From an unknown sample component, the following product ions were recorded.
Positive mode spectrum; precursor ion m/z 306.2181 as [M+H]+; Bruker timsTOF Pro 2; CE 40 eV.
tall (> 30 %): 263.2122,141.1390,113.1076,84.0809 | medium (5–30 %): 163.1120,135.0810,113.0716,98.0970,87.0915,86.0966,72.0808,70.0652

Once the [M+H]+ adduct is accounted for, M = 306.2181 - 1.0073 = 305.2108 Da.
9 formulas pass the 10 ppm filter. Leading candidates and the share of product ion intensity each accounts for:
C17H27N3O2 +1.6 ppm, 100%
C14H28FN3O3 -2.1 ppm, 90%
C12H28ClN7 +4.4 ppm, 74%
C10H24FN9O +6.7 ppm, 95%
In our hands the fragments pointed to C17H27N3O2: +1.6 ppm, RDBE 6.
Assign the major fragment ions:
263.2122 C16H27N2O+, loss of isocyanic acid (CHNO)
163.1120 C11H15O+, loss of C6H13N3O
141.1390 C8H17N2+, loss of C9H11NO2
135.0810 C9H11O+, loss of C8H17N3O
113.1076 C6H13N2+, loss of C11H15NO2
84.0809 C5H10N+, loss of C12H18N2O2
72.0808 C4H10N+, loss of C13H18N2O2
Which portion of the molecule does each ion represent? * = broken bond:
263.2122 *N1CCCN(CCCOc2c(C)cccc2C)CC1
163.1120 *CCCOc1c(C)cccc1C
141.1390 *CCCN1CCCN(*)CC1
135.0810 *COc1c(C)cccc1C
We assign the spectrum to 4-[3-(2,6-dimethylphenoxy)propyl]-1,4-diazepane-1-carboxamide, formula C17H27N3O2, SMILES Cc1cccc(C)c1OCCCN1CCCN(C(N)=O)CC1.
